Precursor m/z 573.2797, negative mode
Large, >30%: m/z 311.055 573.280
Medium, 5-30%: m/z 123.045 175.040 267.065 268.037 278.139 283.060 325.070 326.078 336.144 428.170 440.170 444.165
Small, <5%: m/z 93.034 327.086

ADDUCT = [M-H]-
NEUTRAL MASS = 574.2890
CANDIDATE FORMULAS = C37H38F4O (+1.9 ppm), C30H42N2O9 (-3.6 ppm), C32H45ClFN2O2P (-3.7 ppm), C25H41F2N6O5P (+4.5 ppm); 185 CHNOPSFCl formulas within 5 ppm
FORMULA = C30H42N2O9
PRECURSOR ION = C30H41N2O9-
FRAGMENTS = 440.170 C24H26NO7-; 336.144 C17H22NO6-; 326.078 C18H14O6-; 325.070 C18H13O6-; 283.060 C16H11O5-
SMILES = CCc1c(O)cc(O)c(C(=O)c2ccc(OCCN3CCOCC3)c(OC)c2)c1CC(=O)N(CCOC)CCOC
INSTRUMENT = Orbitrap ID-X, MSn scans merged into one pseudo-MS2
COLLISION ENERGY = NCE 20/40/45/60 merged
